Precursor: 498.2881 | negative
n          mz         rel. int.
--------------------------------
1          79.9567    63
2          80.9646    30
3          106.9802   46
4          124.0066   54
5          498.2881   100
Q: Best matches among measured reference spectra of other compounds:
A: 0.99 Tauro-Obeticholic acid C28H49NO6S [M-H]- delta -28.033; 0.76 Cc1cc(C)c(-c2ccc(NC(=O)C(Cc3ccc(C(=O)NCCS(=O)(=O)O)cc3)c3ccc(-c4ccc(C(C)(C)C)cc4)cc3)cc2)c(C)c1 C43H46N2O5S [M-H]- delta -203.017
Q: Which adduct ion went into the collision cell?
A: [M-H]-
Q: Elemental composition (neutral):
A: C26H45NO6S
Q: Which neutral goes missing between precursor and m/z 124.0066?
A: C24H38O3
Q: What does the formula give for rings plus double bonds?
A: 5
Q: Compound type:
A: Lipids and lipid-like molecules > Steroids and steroid derivatives > Bile acids, alcohols and derivatives
Q: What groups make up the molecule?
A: amide; alcohol; sulfonic acid; steroid-type tetracycle
Q: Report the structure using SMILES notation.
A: CC(CCC(=O)NCCS(=O)(=O)O)C1CCC2C3CCC4CC(O)CCC4(C)C3CC(O)C12C
Q: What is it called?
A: Taurodeoxycholic acid
Q: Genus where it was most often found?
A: Homo
Q: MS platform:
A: Orbitrap ID-X
Q: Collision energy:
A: 60% (normalized)
